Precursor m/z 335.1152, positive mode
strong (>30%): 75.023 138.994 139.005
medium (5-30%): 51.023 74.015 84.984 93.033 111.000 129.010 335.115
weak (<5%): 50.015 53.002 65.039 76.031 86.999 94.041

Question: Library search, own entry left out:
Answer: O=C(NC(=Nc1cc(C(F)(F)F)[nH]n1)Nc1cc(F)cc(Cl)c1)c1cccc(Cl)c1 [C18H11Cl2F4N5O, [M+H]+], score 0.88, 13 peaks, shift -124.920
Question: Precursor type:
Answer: [M+H]+
Question: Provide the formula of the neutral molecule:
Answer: C17H19ClN2O3
Question: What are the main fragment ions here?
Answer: 139.005 C6H4ClN2+, 138.994 C7H4ClO+, 75.023 C6H3+
Question: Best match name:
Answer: 2-chloro-N-(1,8,8-trimethyl-2,4-dioxo-3-azabicyclo[3.2.1]oct-3-yl)benzamide
Question: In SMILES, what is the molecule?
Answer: C1(C)(C)C2CCC1(C)C(=O)N(NC(=O)c1ccccc1Cl)C2=O
Question: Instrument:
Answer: Orbitrap ID-X, MSn scans merged into one pseudo-MS2
Question: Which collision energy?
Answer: stepped or merged NCE 20/30/40/60
